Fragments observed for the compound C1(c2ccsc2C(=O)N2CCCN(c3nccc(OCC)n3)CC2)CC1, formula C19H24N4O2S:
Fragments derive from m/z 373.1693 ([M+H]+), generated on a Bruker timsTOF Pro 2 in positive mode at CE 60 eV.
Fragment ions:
above 30% of base peak: 123.027 [C7H7S+]. 5-30%: 77.039, 79.055. below 5%: 97.011 [C5H5S+], 151.022 [C8H7OS+].
CCS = 183.4
